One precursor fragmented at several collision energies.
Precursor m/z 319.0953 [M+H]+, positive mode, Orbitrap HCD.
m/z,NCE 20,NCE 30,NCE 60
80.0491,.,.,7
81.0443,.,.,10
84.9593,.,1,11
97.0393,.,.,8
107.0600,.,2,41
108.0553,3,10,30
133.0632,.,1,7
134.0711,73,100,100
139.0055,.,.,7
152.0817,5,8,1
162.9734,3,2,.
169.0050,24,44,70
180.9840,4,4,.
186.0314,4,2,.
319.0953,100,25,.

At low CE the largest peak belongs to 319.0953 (C15H16ClN4O2+); by high CE, 134.0711 (C7H8N3+) is largest.
FORMULA: C15H15ClN4O2
SMILES: n1ccnc(N2CC(NC(=O)c3cc(Cl)ccc3OC)C2)c1
